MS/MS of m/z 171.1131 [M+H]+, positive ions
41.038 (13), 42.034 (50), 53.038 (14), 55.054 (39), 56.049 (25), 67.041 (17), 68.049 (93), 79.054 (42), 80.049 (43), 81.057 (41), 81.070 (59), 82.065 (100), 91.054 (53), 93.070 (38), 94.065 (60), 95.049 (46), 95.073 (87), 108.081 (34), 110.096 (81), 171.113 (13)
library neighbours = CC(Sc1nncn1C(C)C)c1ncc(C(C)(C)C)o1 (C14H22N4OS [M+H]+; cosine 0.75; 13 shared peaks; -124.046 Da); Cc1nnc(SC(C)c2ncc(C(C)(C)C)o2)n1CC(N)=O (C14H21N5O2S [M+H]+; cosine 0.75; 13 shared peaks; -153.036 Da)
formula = C8H14N2O2
fragments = 110.096 C7H12N+; 95.073 C6H9N+; 94.065 C6H8N+; 91.054 C7H7+; 82.065 C5H8N+; 81.070 C6H9+; 68.049 C4H6N+; 42.034 C2H4N+
smiles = C12CCN(CC1)CC2(N)C(=O)O
instrument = Orbitrap ID-X
collision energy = NCE 60%
